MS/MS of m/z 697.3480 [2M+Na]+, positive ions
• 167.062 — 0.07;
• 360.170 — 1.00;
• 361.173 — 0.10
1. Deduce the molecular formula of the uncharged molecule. C17H24FN3O3
2. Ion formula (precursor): C34H48F2N6NaO6+
3. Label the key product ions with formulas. 360.170 C17H24FN3NaO3+; 167.062 C8H8FN2O+
4. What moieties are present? amide, tertiary amine, benzene ring, pyrrolidine
5. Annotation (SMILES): Cc1cccc(C)c1OCCNC(=O)CN1CC(F)CC1C(N)=O
6. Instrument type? Bruker timsTOF Pro 2
7. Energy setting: 60 eV
8. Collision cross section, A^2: 257.9
